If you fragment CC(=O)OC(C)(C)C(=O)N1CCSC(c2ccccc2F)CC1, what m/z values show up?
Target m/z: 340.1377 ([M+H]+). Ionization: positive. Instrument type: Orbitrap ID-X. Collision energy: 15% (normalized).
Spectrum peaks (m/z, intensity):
- MAJOR: 135.0604 / 158.0634 / 212.0905 / 280.1169
- MODERATE: 59.0491 / 88.0215 / 90.0371 / 129.0546 / 130.0685 / 210.0748 / 298.1275
- MINOR: 43.0179 / 114.0913 / 252.1218 / 340.1376
